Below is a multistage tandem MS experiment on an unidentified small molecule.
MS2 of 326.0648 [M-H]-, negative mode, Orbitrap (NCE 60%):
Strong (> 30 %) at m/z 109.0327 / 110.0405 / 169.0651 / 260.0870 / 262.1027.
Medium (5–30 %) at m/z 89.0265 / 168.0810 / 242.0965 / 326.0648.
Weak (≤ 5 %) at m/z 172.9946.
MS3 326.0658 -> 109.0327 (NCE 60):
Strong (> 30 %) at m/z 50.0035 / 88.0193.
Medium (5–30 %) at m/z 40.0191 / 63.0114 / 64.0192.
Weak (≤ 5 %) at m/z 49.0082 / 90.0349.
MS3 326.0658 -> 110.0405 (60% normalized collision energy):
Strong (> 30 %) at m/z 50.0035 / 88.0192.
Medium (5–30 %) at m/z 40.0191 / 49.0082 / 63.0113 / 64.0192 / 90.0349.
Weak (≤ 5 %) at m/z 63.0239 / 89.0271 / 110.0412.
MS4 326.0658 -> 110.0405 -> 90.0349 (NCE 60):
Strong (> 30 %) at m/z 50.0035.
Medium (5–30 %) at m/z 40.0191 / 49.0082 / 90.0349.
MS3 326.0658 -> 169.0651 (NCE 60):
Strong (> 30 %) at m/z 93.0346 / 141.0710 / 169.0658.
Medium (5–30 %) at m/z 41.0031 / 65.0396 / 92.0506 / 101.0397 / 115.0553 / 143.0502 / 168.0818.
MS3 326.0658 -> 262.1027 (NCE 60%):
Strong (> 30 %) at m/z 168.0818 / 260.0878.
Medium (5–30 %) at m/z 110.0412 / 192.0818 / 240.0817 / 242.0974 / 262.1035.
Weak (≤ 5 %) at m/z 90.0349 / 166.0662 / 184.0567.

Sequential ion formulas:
C18H13FNO2S- -(C12H8O2S)-> C6H5FN- -(FH)-> C6H4N-
- Formula: C18H14FNO2S
- Inferred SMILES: Fc1cccc(NS(=O)(=O)c2ccc(-c3ccccc3)cc2)c1
